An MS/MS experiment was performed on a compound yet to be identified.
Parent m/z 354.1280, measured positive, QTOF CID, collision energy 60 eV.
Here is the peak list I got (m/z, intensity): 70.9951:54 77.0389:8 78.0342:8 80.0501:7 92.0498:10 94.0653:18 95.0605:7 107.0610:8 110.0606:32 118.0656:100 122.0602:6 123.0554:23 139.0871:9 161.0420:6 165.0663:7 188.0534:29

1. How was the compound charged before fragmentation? [M+H]+
2. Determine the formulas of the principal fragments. 188.0534 C11H10NS+, 123.0554 C6H7N2O+, 110.0606 C6H8NO+
3. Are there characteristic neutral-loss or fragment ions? 77.0389 = phenyl
4. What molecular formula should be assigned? C19H19N3O2S
5. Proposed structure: c1(CNC(=O)Cc2csc(-c3ccc(C)cc3)n2)ccnc(OC)c1
6. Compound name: N-[(2-methoxypyridin-4-yl)methyl]-2-[2-(4-methylphenyl)-1,3-thiazol-4-yl]acetamide
